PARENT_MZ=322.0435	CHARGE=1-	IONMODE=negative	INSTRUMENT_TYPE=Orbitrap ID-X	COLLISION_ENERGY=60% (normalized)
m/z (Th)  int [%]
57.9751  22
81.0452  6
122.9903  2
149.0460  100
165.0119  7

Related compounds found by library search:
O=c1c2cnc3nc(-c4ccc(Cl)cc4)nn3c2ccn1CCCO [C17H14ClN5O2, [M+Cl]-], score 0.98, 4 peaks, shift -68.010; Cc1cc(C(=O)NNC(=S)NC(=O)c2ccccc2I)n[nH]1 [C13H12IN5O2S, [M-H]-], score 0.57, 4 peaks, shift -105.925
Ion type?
[M-H]-
Which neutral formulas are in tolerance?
C12H13N5O2S2 (-0.9 ppm), C12H19ClNO3PS (-1.2 ppm), C13H14N3O3PS (+4.4 ppm); 44 CHNOPSFCl formulas within 5 ppm
What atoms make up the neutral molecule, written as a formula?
C12H13N5O2S2
Best-matching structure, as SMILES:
C(=S)(NNC(=O)Cc1cccs1)NC(=O)c1ccnn1C
